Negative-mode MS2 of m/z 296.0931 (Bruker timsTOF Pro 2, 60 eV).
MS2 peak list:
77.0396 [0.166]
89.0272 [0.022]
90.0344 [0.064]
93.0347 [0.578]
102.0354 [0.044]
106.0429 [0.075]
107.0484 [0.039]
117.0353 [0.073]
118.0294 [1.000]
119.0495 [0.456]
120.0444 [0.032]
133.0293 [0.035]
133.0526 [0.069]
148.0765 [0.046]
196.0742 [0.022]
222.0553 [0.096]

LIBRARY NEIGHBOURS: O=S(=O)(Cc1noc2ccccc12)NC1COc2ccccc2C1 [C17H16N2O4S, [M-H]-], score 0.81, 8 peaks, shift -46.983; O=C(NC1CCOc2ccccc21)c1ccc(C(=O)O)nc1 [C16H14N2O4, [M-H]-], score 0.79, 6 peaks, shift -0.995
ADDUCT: [M-H]-
CANDIDATE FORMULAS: C17H15NO4 (+0.9 ppm), C12H18F3NO2S (-2.2 ppm), C11H24NO2PS2 (+6.0 ppm), C8H14F3N7S (+6.8 ppm), C15H12FN5O (-7.4 ppm); 39 CHNOPSFCl formulas within 10 ppm
FORMULA: C17H15NO4
SMILES: O=C(O)c1cccc(C(=O)N2CCOc3ccccc3C2)c1
